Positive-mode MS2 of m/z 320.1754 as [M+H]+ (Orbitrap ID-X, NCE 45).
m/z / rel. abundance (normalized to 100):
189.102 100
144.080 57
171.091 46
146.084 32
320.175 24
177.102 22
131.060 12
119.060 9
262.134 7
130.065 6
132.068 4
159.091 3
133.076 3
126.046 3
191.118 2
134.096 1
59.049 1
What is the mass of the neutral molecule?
319.1685
Formula, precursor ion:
C20H22N3O+
From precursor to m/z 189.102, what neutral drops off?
C9H9N
Diagnostic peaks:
130.065 = indolylmethyl (quinolinium)
Which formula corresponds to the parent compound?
C20H21N3O
IHD?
12
Deduced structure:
Cc1[nH]c2ccccc2c1Cc1nc2ccccc2n1CC(C)O
